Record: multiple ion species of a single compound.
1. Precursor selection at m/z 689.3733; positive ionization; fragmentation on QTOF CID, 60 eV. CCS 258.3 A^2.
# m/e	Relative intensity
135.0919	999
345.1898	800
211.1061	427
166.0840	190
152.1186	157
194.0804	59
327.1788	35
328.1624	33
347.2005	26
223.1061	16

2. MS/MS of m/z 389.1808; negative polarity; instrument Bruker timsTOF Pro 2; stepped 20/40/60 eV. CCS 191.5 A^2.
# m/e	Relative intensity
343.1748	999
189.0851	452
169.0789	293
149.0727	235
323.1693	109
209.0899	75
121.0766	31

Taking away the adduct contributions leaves 344.1830 from 689.3733 as [2M+H]+, 344.1826 from 389.1808 as [M+HCOO]-.
Empirical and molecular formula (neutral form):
C16H23F3N4O
Exercise: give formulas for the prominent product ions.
from the [2M+H]+ precursor, 345.1898 C16H24F3N4O+; 327.1788 C16H22F3N4+; 166.0840 C7H11F3N+; 152.1186 C8H14N3+; 135.0919 C8H11N2+
Identity:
N-[(4,5,6,7-tetrahydro-2H-indazol-3-yl)methyl]-1-(2,2,2-trifluoroethyl)piperidine-3-carboxamide
Connectivity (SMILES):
O=C(NCc1[nH]nc2c1CCCC2)C1CCCN(CC(F)(F)F)C1
